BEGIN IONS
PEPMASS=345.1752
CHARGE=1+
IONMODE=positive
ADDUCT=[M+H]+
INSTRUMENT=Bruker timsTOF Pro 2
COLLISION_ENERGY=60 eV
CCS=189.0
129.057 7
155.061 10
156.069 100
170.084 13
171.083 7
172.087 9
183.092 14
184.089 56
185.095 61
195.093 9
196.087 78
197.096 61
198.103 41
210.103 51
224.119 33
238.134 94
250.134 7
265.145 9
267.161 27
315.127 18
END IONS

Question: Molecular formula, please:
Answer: C18H24N4OS
Question: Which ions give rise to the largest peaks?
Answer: 238.134 C15H16N3+, 196.087 C12H10N3+, 156.069 C10H8N2+
Question: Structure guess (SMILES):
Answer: CS(C)(=O)=NCC1CCN(c2ccnc(-c3ccccc3)n2)CC1
Question: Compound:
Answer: dimethyl({[1-(2-phenylpyrimidin-4-yl)piperidin-4-yl]methyl}imino)-lambda6-sulfanone
